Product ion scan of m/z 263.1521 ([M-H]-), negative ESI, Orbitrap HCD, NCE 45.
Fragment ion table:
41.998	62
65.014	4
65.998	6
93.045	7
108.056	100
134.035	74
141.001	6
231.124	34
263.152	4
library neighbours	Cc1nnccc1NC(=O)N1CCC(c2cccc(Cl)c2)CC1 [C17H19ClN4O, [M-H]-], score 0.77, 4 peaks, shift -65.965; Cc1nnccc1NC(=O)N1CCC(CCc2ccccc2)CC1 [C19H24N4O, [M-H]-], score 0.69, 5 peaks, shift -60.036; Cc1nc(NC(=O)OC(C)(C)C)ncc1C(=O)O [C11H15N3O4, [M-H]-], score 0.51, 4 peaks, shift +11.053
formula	C13H20N4O2
fragments	134.035 C6H4N3O-, 108.056 C5H6N3-, 41.998 CNO-
diagnostic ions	41.998 = cyanate
groups	methoxy; urea; piperidine
smiles	C(=O)(Nc1ccnnc1C)N1CCCC(C)(OC)C1
